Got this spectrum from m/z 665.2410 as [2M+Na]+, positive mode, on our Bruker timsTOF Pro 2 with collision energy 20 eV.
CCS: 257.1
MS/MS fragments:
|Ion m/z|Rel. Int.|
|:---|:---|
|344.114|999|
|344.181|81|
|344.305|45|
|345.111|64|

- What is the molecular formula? C16H20ClN3O2
